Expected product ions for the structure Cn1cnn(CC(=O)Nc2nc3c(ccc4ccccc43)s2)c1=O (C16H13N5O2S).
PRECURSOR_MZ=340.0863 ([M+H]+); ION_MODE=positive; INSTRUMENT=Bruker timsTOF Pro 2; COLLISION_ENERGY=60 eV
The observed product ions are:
227.028 (I=14) (C12H7N2OS+), 213.048 (I=25) (C12H9N2S+), 201.049 (I=53) (C11H9N2S+), 186.037 (I=50) (C11H8NS+), 185.030 (I=28) (C11H7NS+), 184.022 (I=28) (C11H6NS+), 168.068 (I=31), 159.027 (I=100), 140.050 (I=28), 115.055 (I=93), 112.051 (I=86) (C4H6N3O+), 100.051 (I=18) (C3H6N3O+)
CCS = 175.0
